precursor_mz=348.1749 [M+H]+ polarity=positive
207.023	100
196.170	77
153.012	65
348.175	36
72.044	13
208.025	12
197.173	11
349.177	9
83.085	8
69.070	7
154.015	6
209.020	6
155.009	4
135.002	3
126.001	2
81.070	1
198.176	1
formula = C18H25N3O2S
fragments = 196.170 C12H22NO+, 153.012 C6H5N2OS+, 83.085 C6H11+, 72.044 C3H6NO+, 69.070 C5H9+
smiles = O=C(CCn1cnc2sccc2c1=O)NCC1CCCCCCC1
name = N-(cyclooctylmethyl)-3-{4-oxo-3H,4H-thieno[2,3-d]pyrimidin-3-yl}propanamide
instrument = Bruker timsTOF Pro 2
collision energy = stepped 20/40/60 eV
ccs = 191.4
